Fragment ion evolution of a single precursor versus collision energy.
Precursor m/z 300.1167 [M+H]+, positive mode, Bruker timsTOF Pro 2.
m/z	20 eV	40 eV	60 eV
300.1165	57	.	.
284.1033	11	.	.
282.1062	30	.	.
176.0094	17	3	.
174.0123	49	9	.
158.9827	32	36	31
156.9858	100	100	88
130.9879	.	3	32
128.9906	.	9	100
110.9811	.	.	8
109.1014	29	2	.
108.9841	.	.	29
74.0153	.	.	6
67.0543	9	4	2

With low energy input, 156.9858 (C7H3ClFO+) is the prominent product ion; with high energy input, 128.9906 (C6H3ClF+) is.
Give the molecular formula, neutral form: C15H19ClFNO2
What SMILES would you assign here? O=C(NC(CO)CC1CCCC1)c1c(F)cccc1Cl
